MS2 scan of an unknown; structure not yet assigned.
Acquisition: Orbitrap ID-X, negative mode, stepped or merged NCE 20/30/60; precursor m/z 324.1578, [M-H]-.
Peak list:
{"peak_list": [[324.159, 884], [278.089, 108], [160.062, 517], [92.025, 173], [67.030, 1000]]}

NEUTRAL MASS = 325.1651
PRECURSOR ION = C16H18N7O-
FRAGMENTS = 160.062 C7H6N5-; 92.025 C4H2N3-; 67.030 C3H3N2-
FORMULA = C16H19N7O
RDBE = 11
GROUPS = alcohol, imidazole, pyrazole, pyrimidine
SMILES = OC1CC(Cn2cccn2)CC1Nc1nccc(-n2ccnc2)n1
NAME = rac-(1R,2R)-2-{[4-(1H-imidazol-1-yl)pyrimidin-2-yl]amino}-4-[(1H-pyrazol-1-yl)methyl]cyclopentan-1-ol
